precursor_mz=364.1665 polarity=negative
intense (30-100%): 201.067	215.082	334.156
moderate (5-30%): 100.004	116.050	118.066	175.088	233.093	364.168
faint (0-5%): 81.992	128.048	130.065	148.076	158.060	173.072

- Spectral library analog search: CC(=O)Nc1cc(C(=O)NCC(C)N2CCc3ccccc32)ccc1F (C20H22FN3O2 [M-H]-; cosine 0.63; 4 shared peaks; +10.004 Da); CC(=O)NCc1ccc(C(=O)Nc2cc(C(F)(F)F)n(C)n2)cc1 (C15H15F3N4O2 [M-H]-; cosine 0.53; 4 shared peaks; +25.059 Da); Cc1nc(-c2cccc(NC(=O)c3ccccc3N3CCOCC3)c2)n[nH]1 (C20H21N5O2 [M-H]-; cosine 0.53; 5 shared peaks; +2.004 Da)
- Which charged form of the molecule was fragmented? [M-H]-
- Formulas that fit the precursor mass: C21H23N3O3 (-0.5 ppm), C14H29ClN5O2P (-2.6 ppm), C13H27F4N3O2S (-6.1 ppm), C19H22F3N3O (+6.2 ppm); 56 CHNOPSFCl formulas within 10 ppm
- Assigned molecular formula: C21H23N3O3
- Main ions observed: 334.156 C20H20N3O2-, 215.082 C12H11N2O2-, 201.067 C11H9N2O2-
- Deduced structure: O=C(NCC(=O)N1CC(CO)c2ccccc21)N1CCc2ccccc2C1
- Name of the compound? N-{2-[3-(hydroxymethyl)-2,3-dihydro-1H-indol-1-yl]-2-oxoethyl}-1,2,3,4-tetrahydroisoquinoline-2-carboxamide
- MS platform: Bruker timsTOF Pro 2
- Which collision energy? 20/40/60 eV combined
- CCS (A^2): 188.3
